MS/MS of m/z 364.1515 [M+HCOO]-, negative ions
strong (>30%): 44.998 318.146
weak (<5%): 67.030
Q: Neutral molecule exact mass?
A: 319.1532
Q: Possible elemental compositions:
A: C16H21N3O4 (+0.3 ppm), C8H23ClFN7O3 (-0.6 ppm), C14H23F2N3OS (+1.0 ppm), C9H21N9O2S (-1.9 ppm), C19H20F3N (-4.7 ppm); 17 CHNOPSFCl formulas within 5 ppm
Q: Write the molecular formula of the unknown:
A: C16H21N3O4
Q: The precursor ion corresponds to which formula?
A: C17H22N3O6-
Q: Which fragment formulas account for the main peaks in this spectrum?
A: 318.146 C16H20N3O4-
Q: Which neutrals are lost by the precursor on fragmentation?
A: CH2O2 (formic acid from the adduct) to 318.146
Q: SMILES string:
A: COc1cc(C(=O)NCCCn2ccnc2)cc(OC)c1OC
Q: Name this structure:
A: N-[3-(1H-imidazol-1-yl)propyl]-3,4,5-trimethoxybenzamide
Q: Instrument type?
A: Orbitrap ID-X
Q: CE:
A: NCE 20%
